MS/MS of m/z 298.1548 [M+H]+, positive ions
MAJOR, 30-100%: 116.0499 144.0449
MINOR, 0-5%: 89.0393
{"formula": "C17H19N3O2", "smiles": "O=C1CCC(NC(=O)c2ccc3cc[nH]c3c2)C2(CCC2)N1", "name": "N-{6-oxo-5-azaspiro[3.5]nonan-9-yl}-1H-indole-6-carboxamide", "instrument": "Bruker timsTOF Pro 2", "collision_energy": "40 eV", "ccs": "173.8"}
